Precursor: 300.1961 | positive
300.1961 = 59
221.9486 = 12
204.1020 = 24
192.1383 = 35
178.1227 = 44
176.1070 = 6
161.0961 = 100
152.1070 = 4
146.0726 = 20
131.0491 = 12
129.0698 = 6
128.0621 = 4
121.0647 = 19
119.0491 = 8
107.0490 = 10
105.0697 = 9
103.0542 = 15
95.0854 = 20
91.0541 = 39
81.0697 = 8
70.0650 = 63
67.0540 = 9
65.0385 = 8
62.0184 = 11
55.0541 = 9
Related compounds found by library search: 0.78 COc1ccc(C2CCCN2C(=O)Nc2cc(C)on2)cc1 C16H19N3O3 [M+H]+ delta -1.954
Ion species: [M+H-H2O]+
Best-fit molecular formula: C19H27NO3
Determine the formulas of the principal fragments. 204.1020 C12H14NO2+, 192.1383 C12H18NO+, 178.1227 C11H16NO+, 161.0961 C11H13O+, 146.0726 C10H10O+, 95.0854 C7H11+, 91.0541 C7H7+, 70.0650 C4H8N+
Proposed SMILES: COc1ccccc1C1CCCN1C(=O)CC1(O)CCCCC1
Identify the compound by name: 2-(1-hydroxycyclohexyl)-1-[2-(2-methoxyphenyl)pyrrolidin-1-yl]ethan-1-one
MS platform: Orbitrap ID-X, MSn scans merged into one pseudo-MS2
Which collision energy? NCE 20/30/40/60 merged
